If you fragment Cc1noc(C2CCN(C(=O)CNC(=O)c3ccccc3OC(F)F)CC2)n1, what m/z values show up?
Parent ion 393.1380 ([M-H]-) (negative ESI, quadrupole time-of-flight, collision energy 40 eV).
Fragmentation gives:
{"mzs": [93.034, 102.035, 104.050, 132.045, 136.040, 150.067, 166.098, 176.035, 193.061, 223.120, 246.088, 343.143],
 "intensities": [0.07, 0.26, 0.24, 0.19, 0.02, 0.03, 0.23, 0.19, 0.10, 0.04, 0.03, 1.00]}
CCS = 191.7
